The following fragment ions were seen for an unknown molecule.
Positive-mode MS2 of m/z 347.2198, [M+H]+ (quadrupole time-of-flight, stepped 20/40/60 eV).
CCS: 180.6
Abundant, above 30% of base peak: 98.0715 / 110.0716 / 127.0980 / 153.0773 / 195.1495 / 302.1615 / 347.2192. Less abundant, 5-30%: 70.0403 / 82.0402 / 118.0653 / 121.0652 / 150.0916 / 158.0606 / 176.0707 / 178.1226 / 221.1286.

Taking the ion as [M+H]+, the neutral mass is 347.2198 - 1.0073 = 346.2125 Da.
Accurate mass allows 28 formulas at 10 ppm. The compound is C17H26N6O2 (+2.3 ppm, 8 rings plus double bonds).
Interpreting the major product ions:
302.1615 C15H20N5O2+, loss of dimethylamine or ethylamine (C2H7N)
153.0773 C6H9N4O+, loss of C11H18N2O
127.0980 C5H11N4+, loss of C12H16N2O2
110.0716 C5H8N3+, loss of C12H19N3O2
98.0715 C4H8N3+, loss of C13H19N3O2
Answer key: 1-[2-(dimethylamino)-2-(3-methoxyphenyl)ethyl]-3-[(4-ethyl-4H-1,2,4-triazol-3-yl)methyl]urea (C17H26N6O2); SMILES CCn1cnnc1CNC(=O)NCC(c1cccc(OC)c1)N(C)C
